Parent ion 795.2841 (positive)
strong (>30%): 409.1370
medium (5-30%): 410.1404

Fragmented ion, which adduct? [2M+Na]+. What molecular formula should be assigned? C20H22N2O6. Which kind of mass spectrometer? Bruker timsTOF Pro 2. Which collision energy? 40 eV. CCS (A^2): 261.0.
